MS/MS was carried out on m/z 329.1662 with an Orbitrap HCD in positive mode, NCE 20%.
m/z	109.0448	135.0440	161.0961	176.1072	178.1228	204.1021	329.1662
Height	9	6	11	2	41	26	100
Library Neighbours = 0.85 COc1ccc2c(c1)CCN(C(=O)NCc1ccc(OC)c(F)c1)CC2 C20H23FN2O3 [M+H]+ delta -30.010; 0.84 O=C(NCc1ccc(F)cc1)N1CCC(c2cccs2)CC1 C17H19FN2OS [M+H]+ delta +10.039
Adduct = [M+H]+
Formula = C19H21FN2O2
Fragments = 204.1021 C12H14NO2+; 178.1228 C11H16NO+; 161.0961 C11H13O+
Diagnostic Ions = 109.0448 = fluorobenzyl
Smiles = COc1ccc(C2CCN(C(=O)NCc3ccc(F)cc3)C2)cc1
